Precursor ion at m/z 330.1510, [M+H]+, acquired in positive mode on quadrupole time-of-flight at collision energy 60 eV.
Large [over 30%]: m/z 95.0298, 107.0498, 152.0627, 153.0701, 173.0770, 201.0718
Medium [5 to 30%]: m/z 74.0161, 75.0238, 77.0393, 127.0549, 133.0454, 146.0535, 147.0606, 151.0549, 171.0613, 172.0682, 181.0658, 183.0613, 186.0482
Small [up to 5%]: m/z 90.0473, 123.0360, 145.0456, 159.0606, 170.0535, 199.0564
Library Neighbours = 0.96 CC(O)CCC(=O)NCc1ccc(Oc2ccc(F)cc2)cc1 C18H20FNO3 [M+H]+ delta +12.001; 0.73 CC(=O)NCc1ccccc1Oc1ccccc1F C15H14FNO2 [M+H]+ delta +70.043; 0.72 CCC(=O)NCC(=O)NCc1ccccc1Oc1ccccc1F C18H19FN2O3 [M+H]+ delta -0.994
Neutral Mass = 329.1427
Candidate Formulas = C11H22ClF2N5O2 (+2.2 ppm), C19H20FNO3 (+3.0 ppm), C14H26F3NS2 (-6.5 ppm); 43 CHNOPSFCl formulas within 10 ppm
Formula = C19H20FNO3
Fragments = 201.0718 C13H10FO+; 173.0770 C12H10F+; 171.0613 C12H8F+; 153.0701 C12H9+; 95.0298 C6H4F+
Groups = amide, benzene ring, aryl fluoride
Smiles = O=C(NCc1ccc(Oc2ccc(F)cc2)cc1)C1CCOCC1
